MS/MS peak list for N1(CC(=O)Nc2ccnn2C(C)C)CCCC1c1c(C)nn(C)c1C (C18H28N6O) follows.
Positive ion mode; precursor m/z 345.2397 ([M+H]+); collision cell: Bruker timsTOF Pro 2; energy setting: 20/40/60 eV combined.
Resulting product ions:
strong (>30%): 235.1559 163.1230
medium (5-30%): 193.1094 152.0822 147.0916 123.0923 110.0352 96.0560 84.0807 82.0650
weak (<5%): 165.1157 133.0746 124.0501 122.0972 110.0606 84.0554
Collision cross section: 187.5
